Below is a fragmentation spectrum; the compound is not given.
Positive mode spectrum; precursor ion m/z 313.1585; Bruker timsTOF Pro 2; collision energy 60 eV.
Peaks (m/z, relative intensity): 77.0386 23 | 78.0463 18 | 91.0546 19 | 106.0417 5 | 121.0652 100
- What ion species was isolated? [M+H]+
- Predicted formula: C15H24N2O3S
- Identify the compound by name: N-[(4-methoxyphenyl)methyl]-N,3-dimethylpiperidine-1-sulfonamide
- Structure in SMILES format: COc1ccc(CN(C)S(=O)(=O)N2CCCC(C)C2)cc1
